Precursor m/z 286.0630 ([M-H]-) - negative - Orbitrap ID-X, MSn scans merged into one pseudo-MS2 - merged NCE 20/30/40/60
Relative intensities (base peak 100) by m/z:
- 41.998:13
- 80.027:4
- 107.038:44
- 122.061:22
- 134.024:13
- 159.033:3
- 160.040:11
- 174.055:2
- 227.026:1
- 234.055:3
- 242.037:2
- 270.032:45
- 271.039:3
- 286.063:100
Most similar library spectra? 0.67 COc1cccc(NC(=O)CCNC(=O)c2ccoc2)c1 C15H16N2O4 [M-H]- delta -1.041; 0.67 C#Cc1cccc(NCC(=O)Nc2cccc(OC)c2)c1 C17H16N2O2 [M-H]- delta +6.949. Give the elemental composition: C16H14ClNO2. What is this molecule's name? 2-Propenamide, 3-(4-chlorophenyl)-N-(3-methoxyphenyl)-. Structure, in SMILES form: COc1cccc(NC(=O)C=Cc2ccc(Cl)cc2)c1.
